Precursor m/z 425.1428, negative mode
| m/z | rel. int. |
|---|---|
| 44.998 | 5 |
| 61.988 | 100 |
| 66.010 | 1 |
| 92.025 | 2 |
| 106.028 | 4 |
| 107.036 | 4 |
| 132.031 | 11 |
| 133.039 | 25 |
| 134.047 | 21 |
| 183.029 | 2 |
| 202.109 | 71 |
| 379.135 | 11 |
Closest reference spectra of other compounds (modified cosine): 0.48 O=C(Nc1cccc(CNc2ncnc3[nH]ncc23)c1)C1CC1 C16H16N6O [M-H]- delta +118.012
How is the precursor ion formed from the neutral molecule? [M+HCOO]-
Neutral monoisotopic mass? 380.1444
What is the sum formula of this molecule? C15H20N6O6
SMILES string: O=[N+]([O-])OCC1OC(n2cnc3c(NC4CCCC4)ncnc32)C(O)C1O
Identify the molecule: Trabodenoson
Instrument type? Orbitrap ID-X, MSn scans merged into one pseudo-MS2
Which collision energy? merged NCE 15/20/40/60
